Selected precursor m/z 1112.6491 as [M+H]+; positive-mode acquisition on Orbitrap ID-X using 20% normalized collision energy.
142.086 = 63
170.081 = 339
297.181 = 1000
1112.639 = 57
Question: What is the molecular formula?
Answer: C57H89N7O15
Question: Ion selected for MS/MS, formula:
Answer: C57H90N7O15+
Question: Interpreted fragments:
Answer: 297.181 C15H25N2O4+, 170.081 C8H12NO3+, 142.086 C7H12NO2+
Question: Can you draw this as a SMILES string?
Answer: CCC(C)C1NC(=O)C(NC(=O)C(CC(C)C)N(C)C(=O)C2CCCN2C(=O)C(C)O)C(C)OC(=O)C(Cc2ccc(OC)cc2)N(C)C(=O)C2CCCN2C(=O)C(CC(C)C)NC(=O)C(C)C(=O)C(C(C)C)OC(=O)CC1O
Question: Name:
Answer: Didemnin B
Question: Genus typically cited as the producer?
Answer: Trididemnum
